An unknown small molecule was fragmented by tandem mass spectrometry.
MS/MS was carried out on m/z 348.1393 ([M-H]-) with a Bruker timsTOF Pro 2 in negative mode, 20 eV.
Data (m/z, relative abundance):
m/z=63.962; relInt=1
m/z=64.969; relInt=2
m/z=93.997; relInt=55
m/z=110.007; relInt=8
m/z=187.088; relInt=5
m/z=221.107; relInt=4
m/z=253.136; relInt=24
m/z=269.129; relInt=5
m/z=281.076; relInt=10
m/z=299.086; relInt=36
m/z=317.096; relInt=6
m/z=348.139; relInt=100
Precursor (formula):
C17H22N3O3S-
Determine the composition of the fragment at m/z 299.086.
C16H15N2O2S-
Which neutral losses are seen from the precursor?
CH5N (methylamine) to 317.096
Q: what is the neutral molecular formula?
C17H23N3O3S
Structure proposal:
CNS(=O)(=O)C1CCN(C(=O)c2cc3c(C)cc(C)cc3[nH]2)CC1
Compound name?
1-(4,6-dimethyl-1H-indole-2-carbonyl)-N-methylpiperidine-4-sulfonamide
